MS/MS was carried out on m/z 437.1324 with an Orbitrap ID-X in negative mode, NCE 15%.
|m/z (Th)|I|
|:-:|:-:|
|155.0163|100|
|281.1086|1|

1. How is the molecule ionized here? [M-H]-
2. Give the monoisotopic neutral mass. 438.1413
3. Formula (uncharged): C24H23FN2O3S
4. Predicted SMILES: Cc1ccc(S(=O)(=O)N2CCCc3cc(NC(=O)Cc4ccc(F)cc4)ccc32)cc1
